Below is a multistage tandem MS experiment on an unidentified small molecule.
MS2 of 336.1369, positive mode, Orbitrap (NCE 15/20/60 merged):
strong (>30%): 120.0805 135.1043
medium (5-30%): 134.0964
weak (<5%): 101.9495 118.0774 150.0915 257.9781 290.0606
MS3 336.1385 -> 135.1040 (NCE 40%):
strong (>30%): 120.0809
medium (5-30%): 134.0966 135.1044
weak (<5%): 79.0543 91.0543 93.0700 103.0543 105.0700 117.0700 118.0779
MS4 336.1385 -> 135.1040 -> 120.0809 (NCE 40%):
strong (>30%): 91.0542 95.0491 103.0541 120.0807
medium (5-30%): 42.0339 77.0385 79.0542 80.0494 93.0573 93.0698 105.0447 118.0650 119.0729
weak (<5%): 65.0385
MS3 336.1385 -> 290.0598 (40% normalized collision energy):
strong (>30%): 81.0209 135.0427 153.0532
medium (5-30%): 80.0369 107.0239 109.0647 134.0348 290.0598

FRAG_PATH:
C16H22N3O3S+ -(C7H9N2O3S)-> C9H13N+ -(CH3)-> C8H10N+
C16H22N3O3S+ -(C3H10)-> C13H12N3O3S+
- Adduct: [M+H]+
- Assigned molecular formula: C16H21N3O3S
- Identify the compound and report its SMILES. CNC(=O)c1cc(S(=O)(=O)N(C)c2cccc(C)c2C)cn1C
